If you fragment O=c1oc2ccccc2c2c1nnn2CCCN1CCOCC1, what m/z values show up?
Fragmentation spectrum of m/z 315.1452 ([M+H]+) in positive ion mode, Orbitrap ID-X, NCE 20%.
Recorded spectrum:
strong (>30%): 315.1451 128.1068
medium (5-30%): 228.0768 174.0550 100.0755
weak (<5%): 287.1394 126.0911 114.0912
